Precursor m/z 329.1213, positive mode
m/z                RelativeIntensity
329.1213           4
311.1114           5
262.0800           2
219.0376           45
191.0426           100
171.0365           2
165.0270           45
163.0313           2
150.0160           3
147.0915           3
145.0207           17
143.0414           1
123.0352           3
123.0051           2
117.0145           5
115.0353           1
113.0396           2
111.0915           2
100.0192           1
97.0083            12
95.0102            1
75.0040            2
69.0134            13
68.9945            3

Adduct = [M+H]+
Formula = C14H15F3N4O2
Precursor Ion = C14H16F3N4O2+
Fragments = 311.1114 C14H14F3N4O+, 219.0376 C8H6F3N2O2+, 191.0426 C7H6F3N2O+, 165.0270 C5H4F3N2O+, 145.0207 C5H3F2N2O+, 68.9945 CF3+
Rdbe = 8
Groups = amide, trifluoromethyl
Smiles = CC(C(=O)NCCn1cccc1)n1nc(C(F)(F)F)ccc1=O
Instrument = Orbitrap ID-X, MSn scans merged into one pseudo-MS2
Collision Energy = stepped or merged NCE 15/20/40/60
